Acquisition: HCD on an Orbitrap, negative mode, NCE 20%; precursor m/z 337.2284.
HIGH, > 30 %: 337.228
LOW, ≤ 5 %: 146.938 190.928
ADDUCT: [M-H]-
FORMULA: C22H30N2O
PRECURSOR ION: C22H29N2O-
